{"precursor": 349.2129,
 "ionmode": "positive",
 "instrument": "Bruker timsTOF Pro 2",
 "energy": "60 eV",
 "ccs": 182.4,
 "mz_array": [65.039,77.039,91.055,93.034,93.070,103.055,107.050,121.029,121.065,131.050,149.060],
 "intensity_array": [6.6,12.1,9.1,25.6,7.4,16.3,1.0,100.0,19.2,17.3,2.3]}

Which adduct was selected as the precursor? [M+H]+
Interpret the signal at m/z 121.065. C8H9O+
Which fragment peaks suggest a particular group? 77.039 = phenyl
Give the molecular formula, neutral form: C19H28N2O4
What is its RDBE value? 7
Output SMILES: c1(OCC)ccccc1C(=O)OCC(=O)NC1CCN(C(C)C)CC1
